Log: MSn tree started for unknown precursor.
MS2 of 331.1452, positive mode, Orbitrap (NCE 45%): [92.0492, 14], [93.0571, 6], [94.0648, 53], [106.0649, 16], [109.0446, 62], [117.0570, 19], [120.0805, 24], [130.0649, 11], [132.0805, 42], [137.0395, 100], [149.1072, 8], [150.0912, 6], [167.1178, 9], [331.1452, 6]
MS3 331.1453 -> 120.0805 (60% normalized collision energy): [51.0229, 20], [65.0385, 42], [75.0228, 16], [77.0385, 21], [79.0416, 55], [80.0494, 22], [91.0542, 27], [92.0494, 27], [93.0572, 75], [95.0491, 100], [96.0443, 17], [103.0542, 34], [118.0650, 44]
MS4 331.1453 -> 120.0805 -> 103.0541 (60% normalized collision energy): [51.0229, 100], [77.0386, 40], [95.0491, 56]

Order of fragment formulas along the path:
C18H20FN2O3+ -(C10H10FNO3)-> C8H10N+ -(H3N)-> C8H7+
Q: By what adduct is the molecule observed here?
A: [M+H]+
Q: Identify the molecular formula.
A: C18H19FN2O3
Q: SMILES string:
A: O=C(NCC(CO)Cc1cccnc1)C1Cc2cc(F)ccc2O1
